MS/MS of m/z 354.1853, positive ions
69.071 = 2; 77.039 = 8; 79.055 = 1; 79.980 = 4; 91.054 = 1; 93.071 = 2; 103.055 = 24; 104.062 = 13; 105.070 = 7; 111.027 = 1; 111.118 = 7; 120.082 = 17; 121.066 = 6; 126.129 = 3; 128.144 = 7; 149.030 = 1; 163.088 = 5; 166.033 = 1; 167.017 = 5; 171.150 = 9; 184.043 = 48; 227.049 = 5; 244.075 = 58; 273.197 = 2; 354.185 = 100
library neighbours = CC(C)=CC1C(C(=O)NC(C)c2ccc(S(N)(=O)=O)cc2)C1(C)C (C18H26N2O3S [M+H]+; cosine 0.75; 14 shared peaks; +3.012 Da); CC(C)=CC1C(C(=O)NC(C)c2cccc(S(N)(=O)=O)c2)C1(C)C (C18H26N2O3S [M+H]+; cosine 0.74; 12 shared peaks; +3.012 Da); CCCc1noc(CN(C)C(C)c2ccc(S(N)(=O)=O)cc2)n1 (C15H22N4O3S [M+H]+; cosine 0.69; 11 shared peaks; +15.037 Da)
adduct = [M+H]+
candidate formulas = C25H23NO (+0.2 ppm), C17H27N3O3S (+2.0 ppm), C10H21F6N7 (+5.0 ppm), C15H24FN7S (-5.0 ppm), C22H27NOS (-9.4 ppm); 43 CHNOPSFCl formulas within 10 ppm
formula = C17H27N3O3S
fragments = 244.075 C9H14N3O3S+, 184.043 C8H10NO2S+, 171.150 C9H19N2O+, 128.144 C8H18N+, 120.082 C8H10N+, 104.062 C8H8+, 103.055 C8H7+, 77.039 C6H5+
diagnostic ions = 77.039 = phenyl
smiles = CC(NC(=O)NC1CCCCCCC1)c1cccc(S(N)(=O)=O)c1
instrument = Bruker timsTOF Pro 2
collision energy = stepped 20/40/60 eV
ccs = 184.8
